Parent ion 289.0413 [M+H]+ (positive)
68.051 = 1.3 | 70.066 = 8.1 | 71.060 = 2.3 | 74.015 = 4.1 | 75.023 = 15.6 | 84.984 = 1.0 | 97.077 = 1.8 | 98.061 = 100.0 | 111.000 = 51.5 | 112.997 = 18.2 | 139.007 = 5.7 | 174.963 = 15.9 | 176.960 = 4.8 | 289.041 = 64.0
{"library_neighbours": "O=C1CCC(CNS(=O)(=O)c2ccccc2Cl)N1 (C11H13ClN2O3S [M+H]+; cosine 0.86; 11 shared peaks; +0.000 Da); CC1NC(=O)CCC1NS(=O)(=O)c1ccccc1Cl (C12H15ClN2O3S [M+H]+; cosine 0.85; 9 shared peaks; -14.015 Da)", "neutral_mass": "288.0335", "candidate_formulas": "C11H13ClN2O3S (+1.7 ppm), C7H14FN2O5PS (-1.7 ppm), C14H9FN2O2S (-9.9 ppm); 57 CHNOPSFCl formulas within 10 ppm", "formula": "C11H13ClN2O3S", "fragments": "174.963 C6H4ClO2S+; 98.061 C5H8NO+; 75.023 C6H3+; 74.015 C6H2+; 70.066 C4H8N+", "diagnostic_ions": "70.066 = pyrrolinium (proline/pyrrolidine immonium)", "smiles": "CN1CC(NS(=O)(=O)c2ccccc2Cl)CC1=O", "name": "2-chloro-N-(1-methyl-5-oxopyrrolidin-3-yl)benzene-1-sulfonamide", "instrument": "Bruker timsTOF Pro 2", "collision_energy": "stepped 20/40/60 eV", "ccs": "156.8"}
